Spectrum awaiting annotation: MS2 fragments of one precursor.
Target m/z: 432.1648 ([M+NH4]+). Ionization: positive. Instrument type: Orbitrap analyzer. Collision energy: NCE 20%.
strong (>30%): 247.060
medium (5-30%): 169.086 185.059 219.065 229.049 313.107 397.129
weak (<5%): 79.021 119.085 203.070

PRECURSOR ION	C22H26NO8+
FORMULA	C22H22O8
RDBE	12
NP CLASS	Shikimates and Phenylpropanoids / Lignans / Arylnaphthalene and aryltetralin lignans
GROUPS	lactone, alcohol, methoxy, benzene ring
NAME	podophyllotoxin
SMILES	COc1cc(C2c3cc4c(cc3C(O)C3COC(=O)C23)OCO4)cc(OC)c1OC
